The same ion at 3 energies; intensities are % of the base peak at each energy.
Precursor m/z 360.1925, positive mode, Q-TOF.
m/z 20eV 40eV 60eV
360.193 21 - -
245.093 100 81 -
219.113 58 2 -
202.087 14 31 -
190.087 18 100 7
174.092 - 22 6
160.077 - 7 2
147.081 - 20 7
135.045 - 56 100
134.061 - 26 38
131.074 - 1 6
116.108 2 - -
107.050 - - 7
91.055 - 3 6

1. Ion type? [M+H]+
2. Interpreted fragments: 245.093 C13H13N2O3+; 219.113 C12H15N2O2+; 202.087 C12H12NO2+; 190.087 C11H12NO2+; 174.092 C11H12NO+; 134.061 C8H8NO+
3. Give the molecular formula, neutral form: C19H25N3O4
4. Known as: 1-(4-hydroxycyclohexyl)-3-{2-[2-(4-methoxyphenyl)-1,3-oxazol-4-yl]ethyl}urea
5. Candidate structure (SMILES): COc1ccc(-c2nc(CCNC(=O)NC3CCC(O)CC3)co2)cc1
